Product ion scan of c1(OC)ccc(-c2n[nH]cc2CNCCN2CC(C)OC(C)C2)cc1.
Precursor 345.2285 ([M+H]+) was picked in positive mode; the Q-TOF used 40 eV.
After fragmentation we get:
187.0870 / 100 | 142.1232 / 85 | 160.0763 / 18 | 159.1497 / 17 | 172.0636 / 16 | 170.0606 / 11 | 144.0673 / 4 | 140.0500 / 4 | 84.0816 / 3 | 116.1076 / 3 | 156.0684 / 2
Collision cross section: 177.0
